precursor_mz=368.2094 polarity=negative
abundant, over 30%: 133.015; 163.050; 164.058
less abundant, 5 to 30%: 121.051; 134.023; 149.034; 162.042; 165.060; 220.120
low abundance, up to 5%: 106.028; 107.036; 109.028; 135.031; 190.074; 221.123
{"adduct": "[M-H]-", "candidate_formulas": "C20H27N5O2 (+0.5 ppm), C16H32FNO7 (+1.1 ppm), C16H35NO6S (-5.0 ppm), C14H29F2N5O4 (-5.6 ppm), C17H31N5O2S (-8.6 ppm); 33 CHNOPSFCl formulas within 10 ppm", "formula": "C20H27N5O2", "precursor_ion": "C20H26N5O2-", "fragments": "220.120 C10H14N5O-; 164.058 C6H6N5O-; 133.015 C5HN4O-", "smiles": "COCC(Cc1ccccc1)N(C)c1nc2c(cnn2C(C)(C)C)c(=O)[nH]1", "name": "1-tert-butyl-6-[(1-methoxy-3-phenylpropan-2-yl)(methyl)amino]-1H,4H,5H-pyrazolo[3,4-d]pyrimidin-4-one", "instrument": "Bruker timsTOF Pro 2", "collision_energy": "60 eV", "ccs": "206.4"}
